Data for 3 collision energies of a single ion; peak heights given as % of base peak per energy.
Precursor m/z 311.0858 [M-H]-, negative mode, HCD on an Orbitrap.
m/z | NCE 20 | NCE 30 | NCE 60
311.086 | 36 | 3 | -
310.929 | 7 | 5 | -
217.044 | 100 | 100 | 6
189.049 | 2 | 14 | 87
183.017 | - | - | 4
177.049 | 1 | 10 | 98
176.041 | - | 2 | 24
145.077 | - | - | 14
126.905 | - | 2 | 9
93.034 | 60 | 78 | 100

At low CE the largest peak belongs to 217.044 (C11H9N2OS-); by high CE, 93.034 (C6H5O-) is largest.
- Molecular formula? C17H16N2O2S
- SMILES: c1c(C)c(C)cc2[nH]c(SCC(=O)c3ccc(O)cc3)nc12
